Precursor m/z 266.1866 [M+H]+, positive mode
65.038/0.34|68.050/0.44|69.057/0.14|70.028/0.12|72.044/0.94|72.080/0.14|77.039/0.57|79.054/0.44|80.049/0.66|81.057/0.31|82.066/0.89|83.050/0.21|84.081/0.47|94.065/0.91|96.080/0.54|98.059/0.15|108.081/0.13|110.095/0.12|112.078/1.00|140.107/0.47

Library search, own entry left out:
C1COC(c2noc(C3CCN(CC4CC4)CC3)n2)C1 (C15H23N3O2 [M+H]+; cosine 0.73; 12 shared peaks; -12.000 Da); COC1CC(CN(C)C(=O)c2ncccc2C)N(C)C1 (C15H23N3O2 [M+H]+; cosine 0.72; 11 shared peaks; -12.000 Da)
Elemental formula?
C14H23N3O2
Which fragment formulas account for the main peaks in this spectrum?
112.078 C6H10NO+; 96.080 C6H10N+; 94.065 C6H8N+; 84.081 C5H10N+; 82.066 C5H8N+; 80.049 C5H6N+; 77.039 C6H5+; 72.044 C3H6NO+
Write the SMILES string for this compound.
CC(C)(C)c1nc(CN2CCOCC3(CC3)C2)no1
Which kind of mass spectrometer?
Bruker timsTOF Pro 2
Collision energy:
60 eV
Collision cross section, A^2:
164.2
